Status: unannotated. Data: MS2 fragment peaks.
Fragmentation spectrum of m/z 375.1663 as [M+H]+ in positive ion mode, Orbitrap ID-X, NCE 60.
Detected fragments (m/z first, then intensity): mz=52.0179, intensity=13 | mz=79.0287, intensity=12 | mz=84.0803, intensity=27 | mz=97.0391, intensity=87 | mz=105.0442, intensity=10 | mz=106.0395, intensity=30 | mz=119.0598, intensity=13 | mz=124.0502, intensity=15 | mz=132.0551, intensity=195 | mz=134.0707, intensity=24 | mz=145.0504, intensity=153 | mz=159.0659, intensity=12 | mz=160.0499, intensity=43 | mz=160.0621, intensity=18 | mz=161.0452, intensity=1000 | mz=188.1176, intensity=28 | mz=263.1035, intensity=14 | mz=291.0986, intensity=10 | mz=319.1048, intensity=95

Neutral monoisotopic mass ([M+H]+): 375.1663 - 1.0073 = 374.1590 Da
46 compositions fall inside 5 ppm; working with C19H18N8O (-3.6 ppm; RDBE 15).
What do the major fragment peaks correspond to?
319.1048 C15H11N8O+, loss of C4H8
132.0551 C7H6N3+, loss of C12H13N5O
Which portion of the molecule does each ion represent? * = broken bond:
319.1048 *n1ncc2c(-c3nc(-c4cnc5cnccn45)no3)cc(C)nc21
132.0551 *c1cc(C)nc2c1cnn2*
The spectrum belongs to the C19H18N8O compound c1(-c2cnc3cnccn23)noc(-c2cc(C)nc3c2cnn3C(C)CC)n1.
